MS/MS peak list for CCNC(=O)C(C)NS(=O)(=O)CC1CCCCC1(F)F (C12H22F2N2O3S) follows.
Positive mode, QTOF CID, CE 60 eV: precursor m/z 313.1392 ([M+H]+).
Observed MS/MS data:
strong (>30%): 77.0382 [C6H5+] 91.0544 [C7H7+] 93.0698 [C7H9+]
medium (5-30%): 73.0441 [C4H6F+] 85.0444 [C5H6F+] 113.0759 [C7H10F+]
Ion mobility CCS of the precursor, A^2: 167.9
